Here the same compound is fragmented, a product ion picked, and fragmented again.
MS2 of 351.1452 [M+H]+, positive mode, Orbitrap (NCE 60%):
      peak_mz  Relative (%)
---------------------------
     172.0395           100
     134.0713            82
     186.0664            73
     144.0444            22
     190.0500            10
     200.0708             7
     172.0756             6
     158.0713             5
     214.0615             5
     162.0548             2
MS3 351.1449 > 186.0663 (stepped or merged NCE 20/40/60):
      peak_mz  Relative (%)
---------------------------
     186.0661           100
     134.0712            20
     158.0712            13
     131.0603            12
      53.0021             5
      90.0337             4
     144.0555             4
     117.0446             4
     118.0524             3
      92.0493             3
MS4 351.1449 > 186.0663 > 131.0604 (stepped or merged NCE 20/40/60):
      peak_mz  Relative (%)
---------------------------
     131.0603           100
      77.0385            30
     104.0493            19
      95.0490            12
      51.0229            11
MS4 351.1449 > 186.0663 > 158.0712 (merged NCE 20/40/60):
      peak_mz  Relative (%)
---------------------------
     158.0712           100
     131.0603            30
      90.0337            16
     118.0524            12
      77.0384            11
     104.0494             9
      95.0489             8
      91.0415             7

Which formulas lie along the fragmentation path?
C19H19N4O3+ -(C9H11NO2)-> C10H8N3O+ -(C2HNO)-> C8H7N2+
C19H19N4O3+ -(C9H11NO2)-> C10H8N3O+ -(CO)-> C9H8N3+
Which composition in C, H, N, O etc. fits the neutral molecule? C19H18N4O3. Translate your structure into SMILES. CCOc1ccccc1NC(=O)C1CC(=O)n2c(nc3ccccc32)N1.
